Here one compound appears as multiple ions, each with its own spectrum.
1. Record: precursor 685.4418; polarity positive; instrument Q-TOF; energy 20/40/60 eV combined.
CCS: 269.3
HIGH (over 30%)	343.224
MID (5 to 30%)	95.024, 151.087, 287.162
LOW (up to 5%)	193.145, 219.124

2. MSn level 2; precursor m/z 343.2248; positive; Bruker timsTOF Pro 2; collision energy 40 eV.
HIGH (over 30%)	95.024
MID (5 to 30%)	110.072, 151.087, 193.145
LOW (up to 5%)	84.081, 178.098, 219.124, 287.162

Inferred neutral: 342.2173 from 685.4418 as [2M+H]+; 342.2175 from 343.2248 as [M+H]+
Assigned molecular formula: C18H26N6O. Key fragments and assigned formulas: from the [M+H]+ precursor, 193.145 C10H17N4+, 151.087 C8H11N2O+, 110.072 C5H8N3+, 95.024 C4H3N2O+, 84.081 C5H10N+. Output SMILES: Cc1ccc(NC2CCN(C(=O)c3cnn(C(C)(C)C)c3)CC2)nn1.
